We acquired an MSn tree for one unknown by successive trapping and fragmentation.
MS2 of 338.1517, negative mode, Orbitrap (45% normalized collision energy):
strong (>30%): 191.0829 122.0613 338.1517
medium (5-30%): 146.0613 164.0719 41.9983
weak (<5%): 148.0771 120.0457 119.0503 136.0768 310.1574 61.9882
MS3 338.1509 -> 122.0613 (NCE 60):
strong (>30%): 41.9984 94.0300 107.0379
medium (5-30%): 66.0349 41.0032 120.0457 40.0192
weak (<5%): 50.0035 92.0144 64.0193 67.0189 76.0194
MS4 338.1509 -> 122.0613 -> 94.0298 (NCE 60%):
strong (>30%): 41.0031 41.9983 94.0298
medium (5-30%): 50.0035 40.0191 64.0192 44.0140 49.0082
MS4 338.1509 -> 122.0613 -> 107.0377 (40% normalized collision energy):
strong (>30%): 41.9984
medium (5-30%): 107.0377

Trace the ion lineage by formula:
C19H20N3O3- -(C12H12N2O2)-> C7H8NO- -(C2H4)-> C5H4NO-
C19H20N3O3- -(C12H12N2O2)-> C7H8NO- -(CH3)-> C6H5NO-
Ionization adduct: [M-H]-
Formula: C19H21N3O3
Compound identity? 4-(4-benzoylpiperazine-1-carbonyl)-6-ethyl-1,2-dihydropyridin-2-one
Annotated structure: CCc1cc(C(=O)N2CCN(C(=O)c3ccccc3)CC2)cc(=O)[nH]1
